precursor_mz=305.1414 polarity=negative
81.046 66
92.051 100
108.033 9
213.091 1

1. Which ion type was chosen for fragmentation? [M-H]-
2. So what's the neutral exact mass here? 306.1481
3. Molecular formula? C18H18N4O
4. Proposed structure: Cc1[nH]ncc1C(=O)Nc1ccc(CNc2ccccc2)cc1
5. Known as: 5-methyl-N-{4-[(phenylamino)methyl]phenyl}-1H-pyrazole-4-carboxamide
6. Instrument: Bruker timsTOF Pro 2
7. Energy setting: 40 eV
8. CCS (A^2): 189.4
